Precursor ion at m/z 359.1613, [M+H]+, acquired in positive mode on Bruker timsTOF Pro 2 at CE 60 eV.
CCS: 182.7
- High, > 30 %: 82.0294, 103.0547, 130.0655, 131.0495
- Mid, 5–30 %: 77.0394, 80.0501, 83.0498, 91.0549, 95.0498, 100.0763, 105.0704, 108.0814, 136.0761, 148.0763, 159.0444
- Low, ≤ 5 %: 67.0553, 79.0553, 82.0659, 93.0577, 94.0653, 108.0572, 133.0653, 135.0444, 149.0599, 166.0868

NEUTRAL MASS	358.1529
PRECURSOR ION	C19H23N2O5+
FRAGMENTS	131.0495 C9H7O+, 103.0547 C8H7+, 82.0294 C4H4NO+
DIAGNOSTIC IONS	77.0394 = phenyl
FORMULA	C19H22N2O5
RDBE	10
GROUPS	carboxylic acid; amide; benzene ring
SMILES	Cc1cc(C2(NC(=O)CCc3ccccc3C(=O)O)CCOCC2)on1
